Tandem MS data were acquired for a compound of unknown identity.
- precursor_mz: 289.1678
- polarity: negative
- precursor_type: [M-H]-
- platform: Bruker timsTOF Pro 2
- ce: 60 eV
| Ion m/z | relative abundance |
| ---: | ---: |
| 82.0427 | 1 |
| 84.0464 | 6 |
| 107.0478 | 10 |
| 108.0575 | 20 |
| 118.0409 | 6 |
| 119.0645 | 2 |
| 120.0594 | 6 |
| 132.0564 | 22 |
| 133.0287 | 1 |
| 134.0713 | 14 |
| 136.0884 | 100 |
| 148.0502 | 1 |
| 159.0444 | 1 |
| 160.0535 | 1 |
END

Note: [M-H]- assumed; M = 289.1678 + 1.0073 = 290.1751 Da.
12 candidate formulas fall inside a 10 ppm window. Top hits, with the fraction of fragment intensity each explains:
C8H22N10S +0.4 ppm, 82%
C15H22N4O2 +2.8 ppm, 99%
C13H27N2O3P -2.9 ppm, 98%
C8H19FN10O +8.1 ppm, 85%
The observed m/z 148.0502 matches C7H6N3O-, which is contained in C15H22N4O2 and absent from C13H27N2O3P.
best_formula=C15H22N4O2 ppm_error=+2.8 rdbe=7
Interpretation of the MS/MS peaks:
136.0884 C7H10N3-, loss of C8H11NO2
134.0713 C7H8N3-, loss of C8H13NO2
132.0564 C7H6N3-, loss of C8H15NO2
118.0409 C6H4N3-, loss of C9H17NO2
108.0575 C5H6N3-, loss of C10H15NO2
84.0464 C4H6NO-, loss of C11H15N3O
Cleaved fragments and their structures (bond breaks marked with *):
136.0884 *Nc1nccnc1C(C)C
134.0713 *Nc1nccnc1C(C)C
Conclusion: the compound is CC(=O)N1CCCC(C(=O)Nc2nccnc2C(C)C)C1, formula C15H22N4O2.
